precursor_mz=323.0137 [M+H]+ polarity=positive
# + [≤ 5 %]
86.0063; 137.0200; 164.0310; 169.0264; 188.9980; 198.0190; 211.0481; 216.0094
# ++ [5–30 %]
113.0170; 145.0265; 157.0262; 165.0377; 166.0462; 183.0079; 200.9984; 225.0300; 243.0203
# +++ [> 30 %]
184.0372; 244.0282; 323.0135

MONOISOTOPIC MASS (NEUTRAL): 322.0058. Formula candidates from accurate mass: C8H10F3O8P (-0.4 ppm), C11H9F3N2O2S2 (+2.1 ppm), C10H9Cl2FN4O3 (+8.9 ppm); 99 CHNOPSFCl formulas within 10 ppm. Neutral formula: C11H9F3N2O2S2. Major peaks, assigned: 244.0282 C10H7F3N2S+; 243.0203 C10H6F3N2S+; 113.0170 C4H5N2S+. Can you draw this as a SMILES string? CS(=O)(=O)Nc1ncc(Cc2ccc(F)c(F)c2F)s1. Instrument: Bruker timsTOF Pro 2. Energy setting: 20/40/60 eV combined. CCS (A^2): 168.2.
